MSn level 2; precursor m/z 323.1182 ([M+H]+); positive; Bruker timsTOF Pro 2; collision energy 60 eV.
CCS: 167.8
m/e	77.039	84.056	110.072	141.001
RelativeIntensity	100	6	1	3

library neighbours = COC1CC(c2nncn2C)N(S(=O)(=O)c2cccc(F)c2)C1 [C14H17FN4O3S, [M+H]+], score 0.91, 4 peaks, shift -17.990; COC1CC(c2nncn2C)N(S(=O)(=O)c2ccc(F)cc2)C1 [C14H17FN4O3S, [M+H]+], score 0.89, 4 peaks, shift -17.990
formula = C14H18N4O3S
fragments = 84.056 C3H6N3+, 77.039 C6H5+
smiles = COC1CC(c2nncn2C)N(S(=O)(=O)c2ccccc2)C1
